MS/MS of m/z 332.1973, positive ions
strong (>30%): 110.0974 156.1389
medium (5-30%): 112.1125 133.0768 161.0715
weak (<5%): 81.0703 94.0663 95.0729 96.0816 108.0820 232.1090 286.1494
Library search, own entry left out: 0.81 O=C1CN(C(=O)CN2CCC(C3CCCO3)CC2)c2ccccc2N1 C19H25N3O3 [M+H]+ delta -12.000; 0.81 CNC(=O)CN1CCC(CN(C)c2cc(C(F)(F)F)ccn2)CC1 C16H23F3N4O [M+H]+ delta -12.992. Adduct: [M+H]+. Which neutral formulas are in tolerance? C10H27ClFN7O2 (+0.4 ppm), C9H27FN7O3P (+1.0 ppm), C18H25N3O3 (+1.3 ppm), C15H26FN3O4 (-2.1 ppm), C15H29N3O3S (-8.9 ppm); 24 CHNOPSFCl formulas within 10 ppm. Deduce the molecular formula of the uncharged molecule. C18H25N3O3. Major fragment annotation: 161.0715 C9H9N2O+, 156.1389 C9H18NO+, 133.0768 C8H9N2+, 112.1125 C7H14N+, 110.0974 C7H12N+. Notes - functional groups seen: amide, lactam, tertiary amine, benzene ring, piperidine. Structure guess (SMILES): C(C(=O)N1CC(=O)Nc2ccccc21)N1CCCC(COCC)C1. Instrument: Bruker timsTOF Pro 2. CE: 40 eV. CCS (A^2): 185.6.
